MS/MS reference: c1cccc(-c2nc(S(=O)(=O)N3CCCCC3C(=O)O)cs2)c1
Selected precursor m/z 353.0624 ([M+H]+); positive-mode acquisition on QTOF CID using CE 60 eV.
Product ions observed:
'77.039','0.06' "C6H5+"
'84.081','0.11' "C5H10N+"
'104.050','1.00'
'116.050','0.03'
'117.058','0.02'
'121.011','0.18'
'133.012','0.02'
'134.019','0.55'
'160.022','0.26' "C9H6NS+"
'161.029','0.38' "C9H7NS+"
'162.037','0.31' "C9H8NS+"
